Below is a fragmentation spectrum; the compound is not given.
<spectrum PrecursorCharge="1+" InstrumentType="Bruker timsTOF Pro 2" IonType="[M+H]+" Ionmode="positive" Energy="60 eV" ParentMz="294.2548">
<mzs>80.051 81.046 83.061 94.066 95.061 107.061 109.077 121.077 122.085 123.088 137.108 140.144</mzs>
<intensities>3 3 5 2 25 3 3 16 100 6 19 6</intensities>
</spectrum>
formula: C17H31N3O
smiles: CC(C)(C)c1n[nH]cc1CN1CCC(C(C)(C)C)C(O)C1
